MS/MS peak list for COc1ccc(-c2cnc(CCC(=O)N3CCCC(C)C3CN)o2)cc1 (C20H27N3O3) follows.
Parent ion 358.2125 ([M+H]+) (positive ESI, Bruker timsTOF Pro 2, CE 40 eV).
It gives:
112.113 21 C7H14N+
133.066 28 C9H9O+
165.140 32 C10H17N2+
166.126 26
188.072 88 C11H10NO2+
230.082 38 C13H12NO3+
340.202 100 C20H26N3O2+
